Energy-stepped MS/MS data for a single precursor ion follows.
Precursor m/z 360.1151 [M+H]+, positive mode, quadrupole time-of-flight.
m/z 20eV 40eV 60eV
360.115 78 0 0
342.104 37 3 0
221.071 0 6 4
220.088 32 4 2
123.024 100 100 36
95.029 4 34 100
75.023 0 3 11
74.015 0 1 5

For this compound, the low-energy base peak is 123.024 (C7H4FO+) and the high-energy base peak is 95.029 (C6H4F+).
Which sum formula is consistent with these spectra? C21H14FN3O2. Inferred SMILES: O=c1[nH]c2ccccc2nc1-c1ccccc1NC(=O)c1cccc(F)c1.
